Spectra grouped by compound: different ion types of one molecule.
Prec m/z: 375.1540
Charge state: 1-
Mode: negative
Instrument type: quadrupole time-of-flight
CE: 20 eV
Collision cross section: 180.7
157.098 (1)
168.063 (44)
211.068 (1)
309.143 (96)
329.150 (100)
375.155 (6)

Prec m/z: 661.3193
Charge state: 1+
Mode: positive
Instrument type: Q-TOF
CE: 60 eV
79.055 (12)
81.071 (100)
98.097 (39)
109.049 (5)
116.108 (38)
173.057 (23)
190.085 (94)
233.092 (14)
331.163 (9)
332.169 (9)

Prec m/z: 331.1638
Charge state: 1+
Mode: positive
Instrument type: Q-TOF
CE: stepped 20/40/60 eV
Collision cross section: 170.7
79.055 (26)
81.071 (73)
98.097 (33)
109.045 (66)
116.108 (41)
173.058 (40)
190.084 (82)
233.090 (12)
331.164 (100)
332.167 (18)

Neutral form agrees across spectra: 330.1558 from 375.1540 as [M+HCOO]-, 330.1560 from 661.3193 as [2M+H]+, 330.1565 from 331.1638 as [M+H]+.
{"formula": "C16H21F3N2O2", "fragments": "from the [M+H]+ precursor, 190.084 C9H11F3N+, 173.058 C9H8F3+, 116.108 C6H14NO+, 98.097 C6H12N+, 81.071 C6H9+", "smiles": "CC1(C)C(O)CC1NC(=O)NC(Cc1ccccc1)C(F)(F)F"}
